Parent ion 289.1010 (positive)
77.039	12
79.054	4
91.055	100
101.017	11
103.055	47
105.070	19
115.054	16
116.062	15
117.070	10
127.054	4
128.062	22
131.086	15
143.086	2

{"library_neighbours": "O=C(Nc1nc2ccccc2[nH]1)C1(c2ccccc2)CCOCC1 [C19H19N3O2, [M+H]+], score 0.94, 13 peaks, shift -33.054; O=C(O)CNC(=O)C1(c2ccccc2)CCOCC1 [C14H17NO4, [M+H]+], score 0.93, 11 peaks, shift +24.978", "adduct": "[M+H]+", "neutral_mass": "288.0932", "candidate_formulas": "C15H16N2O2S (+1.6 ppm), C9H22Cl2N4S (-1.7 ppm), C10H17ClN6S (+4.6 ppm), C8H21N2O5PS (+9.9 ppm); 44 CHNOPSFCl formulas within 10 ppm", "formula": "C15H16N2O2S", "precursor_ion": "C15H17N2O2S+", "diagnostic_ions": "77.039 = phenyl", "groups": "amide, benzene ring, thiazole", "smiles": "O=C(Nc1nccs1)C1(c2ccccc2)CCOCC1", "name": "4-phenyl-N-(1,3-thiazol-2-yl)oxane-4-carboxamide", "instrument": "Bruker timsTOF Pro 2", "collision_energy": "60 eV", "ccs": "165.9"}
